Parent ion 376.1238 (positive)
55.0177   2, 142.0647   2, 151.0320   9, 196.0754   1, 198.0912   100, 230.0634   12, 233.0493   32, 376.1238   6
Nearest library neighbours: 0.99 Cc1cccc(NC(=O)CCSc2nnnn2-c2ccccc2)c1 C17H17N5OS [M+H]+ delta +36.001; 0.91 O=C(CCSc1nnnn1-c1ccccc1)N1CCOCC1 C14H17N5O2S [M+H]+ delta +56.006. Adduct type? [M+H]+. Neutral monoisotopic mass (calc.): 375.1154. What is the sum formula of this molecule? C20H17N5OS. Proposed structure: O=C(CCSc1nnnn1-c1ccccc1)Nc1cccc2ccccc12. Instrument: Orbitrap ID-X. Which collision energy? NCE 15.
